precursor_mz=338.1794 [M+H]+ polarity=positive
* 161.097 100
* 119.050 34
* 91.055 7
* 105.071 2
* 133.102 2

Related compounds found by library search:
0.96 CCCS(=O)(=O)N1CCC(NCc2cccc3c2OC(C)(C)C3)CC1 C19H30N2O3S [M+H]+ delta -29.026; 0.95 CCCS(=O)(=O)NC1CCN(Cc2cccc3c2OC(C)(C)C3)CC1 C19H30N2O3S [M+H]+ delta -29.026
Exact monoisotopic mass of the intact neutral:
337.1712
Possible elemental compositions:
C8H23ClF3N9 (+1.2 ppm), C18H27NO3S (+2.8 ppm), C10H23N7O6 (+3.4 ppm), C11H21F6N5 (+6.0 ppm), C15H25F2NO5 (+6.1 ppm); 28 CHNOPSFCl formulas within 10 ppm
Assigned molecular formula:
C18H27NO3S
Main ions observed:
161.097 C11H13O+; 119.050 C8H7O+; 91.055 C7H7+
In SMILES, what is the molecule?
C1CC(S(=O)(=O)CC)CCN1Cc1cccc2c1OC(C)(C)C2
Which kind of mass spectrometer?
Bruker timsTOF Pro 2
Which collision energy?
40 eV
Collision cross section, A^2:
177.9
